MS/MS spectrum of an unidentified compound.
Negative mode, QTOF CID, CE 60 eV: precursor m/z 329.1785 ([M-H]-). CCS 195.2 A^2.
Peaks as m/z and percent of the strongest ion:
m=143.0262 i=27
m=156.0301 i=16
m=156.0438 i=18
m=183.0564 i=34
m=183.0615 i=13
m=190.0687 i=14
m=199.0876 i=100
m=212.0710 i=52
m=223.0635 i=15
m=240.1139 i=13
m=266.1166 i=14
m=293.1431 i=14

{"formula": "C18H23FN4O", "name": "N-(2-fluoro-5-{5H,6H,7H,8H,9H-[1,2,4]triazolo[4,3-a]azepin-3-yl}phenyl)-3-methylbutanamide", "smiles": "CC(C)CC(=O)Nc1cc(-c2nnc3n2CCCCC3)ccc1F"}
